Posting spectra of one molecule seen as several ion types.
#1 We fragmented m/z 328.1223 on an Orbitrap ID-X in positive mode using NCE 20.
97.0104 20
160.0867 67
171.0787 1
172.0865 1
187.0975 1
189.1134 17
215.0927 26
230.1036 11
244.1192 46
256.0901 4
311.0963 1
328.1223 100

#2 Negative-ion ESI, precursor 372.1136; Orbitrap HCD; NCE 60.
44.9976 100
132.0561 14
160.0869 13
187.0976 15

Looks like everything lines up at 327.1150 from 328.1223 as [M+H]+; 327.1154 from 372.1136 as [M+HCOO]- neutral.
{"formula": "C16H17N5OS", "fragments": "from the [M+H]+ precursor, 244.1192 C12H14N5O+, 215.0927 C11H11N4O+, 189.1134 C10H13N4+, 160.0867 C9H10N3+, 97.0104 C5H5S+", "smiles": "C1CN(C(=O)NCc2cccs2)Cc2cnc3cc(C)nn3c21"}
